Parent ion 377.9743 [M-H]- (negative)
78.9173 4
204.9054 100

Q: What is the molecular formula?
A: C13H15BrClNO5
Q: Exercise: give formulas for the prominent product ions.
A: 204.9054 C6H3BrClO-, 78.9173 Br-
Q: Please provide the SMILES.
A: COC(=O)C(CO)NC(=O)C(C)Oc1ccc(Cl)cc1Br
Q: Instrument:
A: Bruker timsTOF Pro 2
Q: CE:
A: 20 eV
Q: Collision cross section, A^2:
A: 174.9
